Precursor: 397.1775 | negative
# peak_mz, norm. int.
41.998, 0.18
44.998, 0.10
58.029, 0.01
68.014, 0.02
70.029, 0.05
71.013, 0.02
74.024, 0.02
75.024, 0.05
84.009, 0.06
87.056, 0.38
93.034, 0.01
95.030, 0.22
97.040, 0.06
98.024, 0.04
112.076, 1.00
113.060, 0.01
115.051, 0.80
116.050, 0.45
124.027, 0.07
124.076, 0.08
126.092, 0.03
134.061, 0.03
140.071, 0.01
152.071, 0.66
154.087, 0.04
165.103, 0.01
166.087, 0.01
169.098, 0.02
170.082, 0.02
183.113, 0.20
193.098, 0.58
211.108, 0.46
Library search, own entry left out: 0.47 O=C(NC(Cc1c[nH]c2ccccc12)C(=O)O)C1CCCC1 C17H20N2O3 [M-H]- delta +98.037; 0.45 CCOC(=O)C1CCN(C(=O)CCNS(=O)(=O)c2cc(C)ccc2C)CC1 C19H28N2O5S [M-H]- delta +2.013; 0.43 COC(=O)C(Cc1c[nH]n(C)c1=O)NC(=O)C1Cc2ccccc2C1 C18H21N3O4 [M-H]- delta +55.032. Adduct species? [M+HCOO]-. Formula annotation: C18H25FN2O4. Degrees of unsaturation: 7. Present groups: amide; alcohol; benzene ring; aryl fluoride. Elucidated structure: CC(O)C(NC(=O)C1CCCC1)C(=O)NCC(O)c1ccccc1F. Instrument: Orbitrap ID-X. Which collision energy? NCE 60.
